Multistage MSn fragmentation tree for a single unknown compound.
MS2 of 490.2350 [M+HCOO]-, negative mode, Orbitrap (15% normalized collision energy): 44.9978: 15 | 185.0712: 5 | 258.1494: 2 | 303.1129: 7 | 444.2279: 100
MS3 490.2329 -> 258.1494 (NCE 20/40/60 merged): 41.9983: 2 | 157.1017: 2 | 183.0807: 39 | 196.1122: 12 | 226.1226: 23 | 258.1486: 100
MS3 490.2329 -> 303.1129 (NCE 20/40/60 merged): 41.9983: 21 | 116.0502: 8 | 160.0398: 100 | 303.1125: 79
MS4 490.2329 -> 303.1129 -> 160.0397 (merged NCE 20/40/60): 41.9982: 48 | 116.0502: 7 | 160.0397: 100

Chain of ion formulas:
C28H32N3O5- -(C12H12N2O3)-> C16H20NO2-
C28H32N3O5- -(C9H17NO3)-> C19H15N2O2- -(C10H9N)-> C9H6NO2-
FORMULA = C27H31N3O3
SMILES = COCCN1C(=O)c2ccccc2C(C(=O)NCCc2c[nH]c3ccccc23)C12CCCC2
